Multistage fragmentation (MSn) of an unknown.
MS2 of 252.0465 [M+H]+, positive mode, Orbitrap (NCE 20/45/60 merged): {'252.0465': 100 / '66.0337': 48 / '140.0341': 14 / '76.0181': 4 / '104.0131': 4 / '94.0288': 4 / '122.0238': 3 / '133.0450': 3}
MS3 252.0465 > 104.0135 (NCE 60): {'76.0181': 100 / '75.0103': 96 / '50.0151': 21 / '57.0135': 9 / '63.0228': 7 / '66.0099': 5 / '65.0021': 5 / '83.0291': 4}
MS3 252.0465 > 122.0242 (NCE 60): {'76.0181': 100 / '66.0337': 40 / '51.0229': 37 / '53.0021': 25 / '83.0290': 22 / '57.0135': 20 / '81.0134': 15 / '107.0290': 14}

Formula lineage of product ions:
C12H8F2NO3+ -(C6H6F2O2)-> C6H2NO+
C12H8F2NO3+ -(C6H4F2O)-> C6H4NO2+
1. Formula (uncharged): C12H7F2NO3
2. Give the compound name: 2-(2,4-difluorophenoxy)pyridine-4-carboxylic acid
3. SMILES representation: O=C(O)c1ccnc(Oc2ccc(F)cc2F)c1
